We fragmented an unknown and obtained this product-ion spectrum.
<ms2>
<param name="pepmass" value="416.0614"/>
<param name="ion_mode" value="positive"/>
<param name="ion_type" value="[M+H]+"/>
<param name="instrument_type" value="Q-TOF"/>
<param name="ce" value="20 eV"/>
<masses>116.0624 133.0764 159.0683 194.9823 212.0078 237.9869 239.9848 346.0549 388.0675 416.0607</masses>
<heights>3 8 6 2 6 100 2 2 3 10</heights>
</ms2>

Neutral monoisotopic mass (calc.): 415.0532. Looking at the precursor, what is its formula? C19H19BrN3O3+. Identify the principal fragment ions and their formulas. 388.0675 C18H19BrN3O2+; 237.9869 C10H9BrNO+; 212.0078 C9H11BrN+; 159.0683 C10H9NO+; 133.0764 C8H9N2+. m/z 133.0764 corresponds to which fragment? C8H9N2+. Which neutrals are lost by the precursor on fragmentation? CO (carbon monoxide) to 388.0675. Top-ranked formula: C19H18BrN3O3. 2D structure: C(C)(=O)Nc1ccc(NC(=O)C(=O)N2CCc3cc(Br)ccc3C2)cc1. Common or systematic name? 2-(6-bromo-1,2,3,4-tetrahydroisoquinolin-2-yl)-N-(4-acetamidophenyl)-2-oxoacetamide.
